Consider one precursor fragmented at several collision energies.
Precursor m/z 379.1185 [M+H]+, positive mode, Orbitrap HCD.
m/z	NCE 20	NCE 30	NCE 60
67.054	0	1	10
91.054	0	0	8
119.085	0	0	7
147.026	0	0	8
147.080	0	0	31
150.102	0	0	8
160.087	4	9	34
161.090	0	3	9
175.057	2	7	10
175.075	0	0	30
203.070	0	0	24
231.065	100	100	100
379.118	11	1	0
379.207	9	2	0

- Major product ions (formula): 231.065 C13H11O4+; 203.070 C12H11O3+; 175.075 C11H11O2+
- Identify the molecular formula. C22H18O6
- SMILES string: C1C(=O)c2c(C)cc3oc(=O)c(C)c(C)c3c2OC1c1ccc2c(c1)OCO2
